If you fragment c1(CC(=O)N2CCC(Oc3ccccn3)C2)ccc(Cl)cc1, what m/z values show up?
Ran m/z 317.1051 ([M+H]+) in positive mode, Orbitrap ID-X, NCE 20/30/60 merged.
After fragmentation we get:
  peak 70.0648 / 100
  peak 96.0440 / 27
  peak 125.0148 / 18
  peak 148.0754 / 4
  peak 222.0680 / 39
  peak 317.1050 / 19
